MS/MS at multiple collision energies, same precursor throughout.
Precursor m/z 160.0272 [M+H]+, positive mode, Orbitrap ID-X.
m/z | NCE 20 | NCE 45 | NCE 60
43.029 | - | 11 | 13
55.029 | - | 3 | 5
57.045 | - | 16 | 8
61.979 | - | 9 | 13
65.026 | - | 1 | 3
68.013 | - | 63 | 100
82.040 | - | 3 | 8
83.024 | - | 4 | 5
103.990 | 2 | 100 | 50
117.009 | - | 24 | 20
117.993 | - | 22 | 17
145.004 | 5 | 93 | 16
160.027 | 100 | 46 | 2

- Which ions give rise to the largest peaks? 145.004 C4H4ClN3O+; 117.009 C3H4ClN3+
- From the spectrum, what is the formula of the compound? C5H6ClN3O
- Tentative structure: COc1cc(Cl)nnc1N
